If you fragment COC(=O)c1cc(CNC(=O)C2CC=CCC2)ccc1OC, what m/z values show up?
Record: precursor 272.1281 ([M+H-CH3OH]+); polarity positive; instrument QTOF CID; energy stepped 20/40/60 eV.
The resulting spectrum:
272.129  100 [C16H18NO3+]
164.072  19 [C9H10NO2+]
149.060  13 [C9H9O2+]
218.081  9 [C12H12NO3+]
132.045  8 [C8H6NO+]
81.070  8 [C6H9+]
89.039  6 [C7H5+]
79.055  3 [C6H7+]
Ion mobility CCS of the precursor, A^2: 176.4
